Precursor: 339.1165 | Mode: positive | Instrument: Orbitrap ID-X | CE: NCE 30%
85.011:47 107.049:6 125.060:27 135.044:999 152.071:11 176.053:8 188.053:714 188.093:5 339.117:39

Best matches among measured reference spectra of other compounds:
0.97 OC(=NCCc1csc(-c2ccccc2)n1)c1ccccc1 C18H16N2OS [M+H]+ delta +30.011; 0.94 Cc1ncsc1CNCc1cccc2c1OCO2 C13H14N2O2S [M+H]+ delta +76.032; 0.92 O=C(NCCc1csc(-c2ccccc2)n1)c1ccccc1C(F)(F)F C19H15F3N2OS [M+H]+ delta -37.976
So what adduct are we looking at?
[M+H]+
Possible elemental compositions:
C19H18N2O2S (+1.0 ppm), C14H21F3N2S2 (-1.8 ppm), C18H23ClO2S (-4.5 ppm), C14H18F4N2OS (+4.8 ppm); 40 CHNOPSFCl formulas within 5 ppm
Elemental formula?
C19H18N2O2S
Which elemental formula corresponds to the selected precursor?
C19H19N2O2S+
Do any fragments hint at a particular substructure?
135.044 = methylenedioxybenzyl or methoxybenzoyl
Total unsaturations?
12
Classification:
Benzene and substituted derivatives
Please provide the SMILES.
COc1cccc(C(=O)NCCc2csc(-c3ccccc3)n2)c1
